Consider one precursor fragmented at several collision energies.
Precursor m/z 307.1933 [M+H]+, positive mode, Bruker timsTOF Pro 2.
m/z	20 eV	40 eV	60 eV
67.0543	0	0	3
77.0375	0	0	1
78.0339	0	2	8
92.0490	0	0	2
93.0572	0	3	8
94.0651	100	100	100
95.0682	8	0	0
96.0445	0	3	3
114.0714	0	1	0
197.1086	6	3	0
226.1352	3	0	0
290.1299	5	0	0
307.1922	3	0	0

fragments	94.0651 C6H8N+
formula	C16H23FN4O
smiles	Cc1cc(CN2CC(F)CC2CNCc2ccn(C)c2)on1
